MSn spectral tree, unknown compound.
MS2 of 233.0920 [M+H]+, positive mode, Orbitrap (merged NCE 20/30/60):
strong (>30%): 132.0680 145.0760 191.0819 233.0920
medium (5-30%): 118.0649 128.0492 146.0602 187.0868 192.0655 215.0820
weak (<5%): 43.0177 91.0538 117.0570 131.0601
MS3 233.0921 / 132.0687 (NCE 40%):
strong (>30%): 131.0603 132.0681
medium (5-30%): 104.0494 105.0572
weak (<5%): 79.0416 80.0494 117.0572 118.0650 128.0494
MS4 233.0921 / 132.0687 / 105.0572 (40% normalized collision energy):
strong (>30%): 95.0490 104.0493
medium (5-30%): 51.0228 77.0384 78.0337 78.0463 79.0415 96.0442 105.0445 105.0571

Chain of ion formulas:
C12H13N2O3+, minus C4H5O3 gives C8H8N2+, minus CHN gives C7H7N+
Identify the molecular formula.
C12H12N2O3
In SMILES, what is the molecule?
CC(=O)Nc1cccc2c1ccn2CC(=O)O
